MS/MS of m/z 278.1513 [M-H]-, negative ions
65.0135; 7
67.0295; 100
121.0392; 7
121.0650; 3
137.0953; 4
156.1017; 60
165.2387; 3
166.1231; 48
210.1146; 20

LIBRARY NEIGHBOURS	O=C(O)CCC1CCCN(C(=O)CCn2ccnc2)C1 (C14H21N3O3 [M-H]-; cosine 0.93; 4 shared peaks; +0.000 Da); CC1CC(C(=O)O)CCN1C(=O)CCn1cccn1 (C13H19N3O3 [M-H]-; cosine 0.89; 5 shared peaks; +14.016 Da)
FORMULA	C14H21N3O3
SMILES	O=C(O)CC1CCCN(C(=O)CCn2cccn2)CC1
INSTRUMENT	Bruker timsTOF Pro 2
COLLISION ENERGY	40 eV
CCS	174.8
